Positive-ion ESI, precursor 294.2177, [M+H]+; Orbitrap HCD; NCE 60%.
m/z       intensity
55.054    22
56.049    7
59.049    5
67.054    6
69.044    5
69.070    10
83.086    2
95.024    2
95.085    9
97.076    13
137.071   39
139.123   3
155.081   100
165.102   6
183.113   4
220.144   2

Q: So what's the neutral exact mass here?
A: 293.2103
Q: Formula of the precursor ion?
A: C16H28N3O2+
Q: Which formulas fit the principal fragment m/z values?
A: 137.071 C7H9N2O+, 97.076 C5H9N2+, 55.054 C4H7+
Q: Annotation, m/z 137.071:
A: C7H9N2O+
Q: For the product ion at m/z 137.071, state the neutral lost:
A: C9H19NO
Q: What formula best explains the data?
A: C16H27N3O2
Q: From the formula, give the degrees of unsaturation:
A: 5
Q: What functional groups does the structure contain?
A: amide, pyrazole
Q: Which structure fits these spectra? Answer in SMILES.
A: CCn1nc(C(C)C)cc1C(=O)NC1CCOC(C)(C)C1
